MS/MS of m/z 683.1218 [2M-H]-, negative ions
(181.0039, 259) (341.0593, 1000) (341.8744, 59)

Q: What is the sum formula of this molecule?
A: C15H13F3N2O2S
Q: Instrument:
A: Bruker timsTOF Pro 2
Q: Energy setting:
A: 20/40 eV combined
Q: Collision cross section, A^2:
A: 241.8
